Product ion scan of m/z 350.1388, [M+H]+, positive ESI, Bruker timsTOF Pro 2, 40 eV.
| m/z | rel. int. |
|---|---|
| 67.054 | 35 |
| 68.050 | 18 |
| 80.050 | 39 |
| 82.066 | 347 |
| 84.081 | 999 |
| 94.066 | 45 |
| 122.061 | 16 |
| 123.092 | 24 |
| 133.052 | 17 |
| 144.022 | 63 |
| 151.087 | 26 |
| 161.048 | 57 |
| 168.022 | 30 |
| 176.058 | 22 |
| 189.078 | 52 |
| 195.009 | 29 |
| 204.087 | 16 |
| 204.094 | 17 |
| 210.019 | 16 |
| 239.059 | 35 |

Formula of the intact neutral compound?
C16H20ClN5O2
Which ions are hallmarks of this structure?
84.081 = tetrahydropyridinium (piperidine type)
Predicted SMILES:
CCOc1c(Cl)cccc1NC(=O)c1cn(C2CCNCC2)nn1
Annotated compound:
N-(3-chloro-2-ethoxyphenyl)-1-(piperidin-4-yl)-1H-1,2,3-triazole-4-carboxamide
